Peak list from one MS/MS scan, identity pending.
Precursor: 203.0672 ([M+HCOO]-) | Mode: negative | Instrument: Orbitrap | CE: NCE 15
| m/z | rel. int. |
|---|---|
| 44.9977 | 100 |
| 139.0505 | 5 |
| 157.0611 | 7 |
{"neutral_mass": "158.0691", "fragments": "157.0611 C6H9N2O3-", "formula": "C6H10N2O3", "rdbe": "3", "groups": "amide; lactam; alcohol", "name": "oxiracetam", "smiles": "NC(=O)CN1CC(O)CC1=O"}
